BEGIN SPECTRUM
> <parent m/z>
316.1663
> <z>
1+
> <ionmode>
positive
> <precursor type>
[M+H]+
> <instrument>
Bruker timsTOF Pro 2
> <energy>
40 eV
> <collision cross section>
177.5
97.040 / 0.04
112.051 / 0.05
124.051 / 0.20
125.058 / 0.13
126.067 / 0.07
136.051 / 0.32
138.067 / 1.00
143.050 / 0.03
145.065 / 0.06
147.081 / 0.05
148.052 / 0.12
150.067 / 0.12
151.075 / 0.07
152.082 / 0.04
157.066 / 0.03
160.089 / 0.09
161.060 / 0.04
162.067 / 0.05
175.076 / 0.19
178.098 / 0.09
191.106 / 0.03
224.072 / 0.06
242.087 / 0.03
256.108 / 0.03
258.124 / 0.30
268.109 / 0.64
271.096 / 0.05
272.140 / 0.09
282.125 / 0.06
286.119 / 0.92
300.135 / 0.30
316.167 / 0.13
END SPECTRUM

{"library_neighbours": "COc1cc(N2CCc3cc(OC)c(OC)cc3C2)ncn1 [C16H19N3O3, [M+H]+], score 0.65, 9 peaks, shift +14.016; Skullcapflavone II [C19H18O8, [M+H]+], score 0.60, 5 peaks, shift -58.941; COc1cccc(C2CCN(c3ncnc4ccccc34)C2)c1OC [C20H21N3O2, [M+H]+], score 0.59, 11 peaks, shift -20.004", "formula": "C17H21N3O3", "fragments": "286.119 C15H16N3O3+; 268.109 C15H14N3O2+; 258.124 C14H16N3O2+; 138.067 C6H8N3O+; 136.051 C6H6N3O+", "smiles": "COc1cc(N2CCC(c3cccc(OC)c3OC)C2)ncn1"}
